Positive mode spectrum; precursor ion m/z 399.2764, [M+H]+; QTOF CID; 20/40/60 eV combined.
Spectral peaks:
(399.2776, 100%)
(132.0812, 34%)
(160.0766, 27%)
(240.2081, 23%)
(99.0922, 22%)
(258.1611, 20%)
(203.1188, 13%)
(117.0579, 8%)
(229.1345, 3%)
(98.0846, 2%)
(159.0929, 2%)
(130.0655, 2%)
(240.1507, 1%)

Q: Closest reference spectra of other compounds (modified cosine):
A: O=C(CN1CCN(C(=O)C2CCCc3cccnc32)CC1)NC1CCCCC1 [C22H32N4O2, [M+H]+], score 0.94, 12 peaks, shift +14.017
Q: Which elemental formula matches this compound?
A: C23H34N4O2
Q: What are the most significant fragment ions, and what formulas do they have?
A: 258.1611 C15H20N3O+; 240.2081 C13H26N3O+; 203.1188 C12H15N2O+; 160.0766 C10H10NO+; 132.0812 C9H10N+; 117.0579 C8H7N+; 99.0922 C5H11N2+
Q: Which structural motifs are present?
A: amide, tertiary amine, pyridine, piperazine
Q: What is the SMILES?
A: CN(C(=O)CN1CCN(C(=O)C2CCCc3cccnc32)CC1)C1CCCCC1
